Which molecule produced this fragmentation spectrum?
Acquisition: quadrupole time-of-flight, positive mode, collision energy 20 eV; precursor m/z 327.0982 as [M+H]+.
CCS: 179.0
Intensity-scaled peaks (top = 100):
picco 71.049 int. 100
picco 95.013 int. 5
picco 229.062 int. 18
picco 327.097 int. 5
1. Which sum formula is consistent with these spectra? C17H14N2O5
2. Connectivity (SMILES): O=C(Oc1cccc(-c2noc(C3CCCO3)n2)c1)c1ccoc1
3. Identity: 3-[5-(oxolan-2-yl)-1,2,4-oxadiazol-3-yl]phenyl furan-3-carboxylate
